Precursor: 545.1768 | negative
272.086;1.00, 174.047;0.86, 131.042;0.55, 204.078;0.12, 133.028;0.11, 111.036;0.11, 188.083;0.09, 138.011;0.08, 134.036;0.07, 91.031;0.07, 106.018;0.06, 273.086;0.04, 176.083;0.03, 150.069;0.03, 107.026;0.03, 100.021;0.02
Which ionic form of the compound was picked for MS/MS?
[2M-H]-
Mass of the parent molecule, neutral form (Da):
273.0925
Based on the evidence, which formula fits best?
C11H13F2N3O3
Precursor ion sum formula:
C22H25F4N6O6-
Major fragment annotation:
272.086 C11H12F2N3O3-, 204.078 C10H10N3O2-, 131.042 C5H5F2N2-
Common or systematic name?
1-({[5-(difluoromethyl)-1-methyl-1H-pyrazol-4-yl]formamido}methyl)cyclopropane-1-carboxylic acid
Structural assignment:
Cn1ncc(C(=O)NCC2(C(=O)O)CC2)c1C(F)F
MS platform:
Bruker timsTOF Pro 2
Energy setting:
60 eV
Collision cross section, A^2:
226.0
